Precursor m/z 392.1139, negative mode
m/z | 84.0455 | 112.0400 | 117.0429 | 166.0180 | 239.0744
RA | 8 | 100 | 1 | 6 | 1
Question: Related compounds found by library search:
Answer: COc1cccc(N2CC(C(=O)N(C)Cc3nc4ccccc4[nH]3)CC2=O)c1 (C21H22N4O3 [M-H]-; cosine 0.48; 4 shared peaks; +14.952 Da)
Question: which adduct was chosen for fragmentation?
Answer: [M+HCOO]-
Question: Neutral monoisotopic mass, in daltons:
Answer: 347.1149
Question: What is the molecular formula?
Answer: C16H18ClN5O2
Question: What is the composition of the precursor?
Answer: C17H19ClN5O4-
Question: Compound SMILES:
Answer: CNC(=O)C1CC(=O)N(C2CN(c3nc(C)c(C#N)cc3Cl)C2)C1
Question: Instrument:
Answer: Bruker timsTOF Pro 2
Question: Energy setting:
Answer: 40 eV
Question: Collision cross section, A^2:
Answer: 192.2
